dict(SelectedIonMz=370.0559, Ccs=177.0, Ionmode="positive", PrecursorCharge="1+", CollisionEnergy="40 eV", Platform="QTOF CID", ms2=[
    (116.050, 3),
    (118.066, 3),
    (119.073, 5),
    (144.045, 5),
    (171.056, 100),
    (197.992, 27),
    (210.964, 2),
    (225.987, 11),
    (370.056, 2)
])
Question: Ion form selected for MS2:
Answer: [M+H]+
Question: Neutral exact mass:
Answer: 369.0477
Question: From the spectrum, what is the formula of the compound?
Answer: C18H16BrN3O
Question: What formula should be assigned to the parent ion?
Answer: C18H17BrN3O+
Question: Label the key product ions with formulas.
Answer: 225.987 C9H9BrNO+; 197.992 C8H9BrN+; 171.056 C10H7N2O+; 144.045 C9H6NO+; 119.073 C8H9N+
Question: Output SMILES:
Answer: Cc1cc(Br)ccc1N(C)C(=O)c1cnn(-c2ccccc2)c1
